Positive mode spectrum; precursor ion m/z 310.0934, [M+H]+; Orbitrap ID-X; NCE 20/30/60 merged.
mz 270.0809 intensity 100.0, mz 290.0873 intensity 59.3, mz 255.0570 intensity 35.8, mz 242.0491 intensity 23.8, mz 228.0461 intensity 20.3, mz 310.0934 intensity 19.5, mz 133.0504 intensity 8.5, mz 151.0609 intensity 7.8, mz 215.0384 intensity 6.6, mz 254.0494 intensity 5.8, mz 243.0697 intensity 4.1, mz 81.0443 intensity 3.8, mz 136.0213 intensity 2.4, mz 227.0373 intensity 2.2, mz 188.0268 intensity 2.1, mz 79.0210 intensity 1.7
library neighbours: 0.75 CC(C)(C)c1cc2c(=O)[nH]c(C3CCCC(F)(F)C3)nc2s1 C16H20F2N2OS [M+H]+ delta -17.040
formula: C13H13F2N5S
precursor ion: C13H14F2N5S+
neutral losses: FH (hydrogen fluoride) to 290.0873
groups: thiophene, pyrazole, pyrimidine
smiles: CCc1cc2c(Nc3cnn(C)c3C(F)F)ncnc2s1
